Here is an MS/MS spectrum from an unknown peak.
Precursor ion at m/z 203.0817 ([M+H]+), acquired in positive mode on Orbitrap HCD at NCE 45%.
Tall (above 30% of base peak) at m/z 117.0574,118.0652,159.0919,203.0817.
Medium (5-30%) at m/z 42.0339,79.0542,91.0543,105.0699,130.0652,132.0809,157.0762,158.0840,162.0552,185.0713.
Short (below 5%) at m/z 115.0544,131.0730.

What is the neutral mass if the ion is [M+H]+? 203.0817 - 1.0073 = 202.0744 Da.
How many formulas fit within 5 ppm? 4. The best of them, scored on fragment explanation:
C11H10N2O2 +1.0 ppm, 100%
C6H13F3N2S -3.6 ppm, 2%
C8H11FN2O3 -4.7 ppm, 12%
Note: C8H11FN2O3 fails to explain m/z 157.0762, but C11H10N2O2 accounts for it as C10H9N2+.
On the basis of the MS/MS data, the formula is C11H10N2O2 (+1.0 ppm; 8 rings and double bonds).
Here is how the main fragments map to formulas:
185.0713 C11H9N2O+, loss of water (H2O)
159.0919 C10H11N2+, loss of carbon dioxide (CO2)
158.0840 C10H10N2+, loss of CHO2
157.0762 C10H9N2+, loss of formic acid (or H2O + CO) (CH2O2)
91.0543 C7H7+, loss of C4H4N2O2
79.0542 C6H7+, loss of C5H4N2O2
In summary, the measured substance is Cc1cc(-n2ccnc2)ccc1C(=O)O, of composition C11H10N2O2.
